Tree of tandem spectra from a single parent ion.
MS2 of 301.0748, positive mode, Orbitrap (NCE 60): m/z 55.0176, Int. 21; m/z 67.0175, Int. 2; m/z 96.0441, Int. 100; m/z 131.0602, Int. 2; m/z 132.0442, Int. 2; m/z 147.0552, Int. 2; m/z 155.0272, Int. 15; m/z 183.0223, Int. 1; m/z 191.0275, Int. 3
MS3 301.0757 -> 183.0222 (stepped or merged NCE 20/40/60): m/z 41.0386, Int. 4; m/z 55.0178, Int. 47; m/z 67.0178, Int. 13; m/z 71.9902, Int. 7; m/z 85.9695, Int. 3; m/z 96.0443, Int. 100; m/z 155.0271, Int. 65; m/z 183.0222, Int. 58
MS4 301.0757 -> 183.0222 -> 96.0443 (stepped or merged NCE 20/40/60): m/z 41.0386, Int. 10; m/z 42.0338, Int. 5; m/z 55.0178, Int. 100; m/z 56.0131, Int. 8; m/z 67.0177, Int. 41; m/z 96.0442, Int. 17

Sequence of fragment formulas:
C14H13N4O2S+ -(C7H6N2)-> C7H7N2O2S+
Q: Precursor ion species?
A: [M+H]+
Q: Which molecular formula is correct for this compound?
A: C14H12N4O2S
Q: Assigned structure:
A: Cc1cc(=O)nc(SCC(=O)Nc2ccccc2C#N)[nH]1
